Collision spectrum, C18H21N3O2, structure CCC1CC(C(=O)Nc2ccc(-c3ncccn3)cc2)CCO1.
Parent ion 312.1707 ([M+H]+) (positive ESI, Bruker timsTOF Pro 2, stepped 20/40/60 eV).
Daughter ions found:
moz: [172.087, 312.171, 170.072, 294.160, 173.084, 155.061, 198.067, 95.086]
RelativeIntensity: [1000, 950, 341, 194, 153, 132, 121, 90]
annotation: ["C10H10N3+", "C18H22N3O2+", "C10H8N3+", "C18H20N3O+", "C11H11NO+", "C10H7N2+", "C11H8N3O+", "C7H11+"]
